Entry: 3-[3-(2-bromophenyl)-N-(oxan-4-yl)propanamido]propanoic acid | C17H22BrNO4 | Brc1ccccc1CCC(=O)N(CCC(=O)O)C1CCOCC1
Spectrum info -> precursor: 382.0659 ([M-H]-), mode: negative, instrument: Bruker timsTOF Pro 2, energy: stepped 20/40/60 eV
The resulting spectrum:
172.0977 100
382.0665 30
78.9195 25
310.0456 15
CCS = 185.9
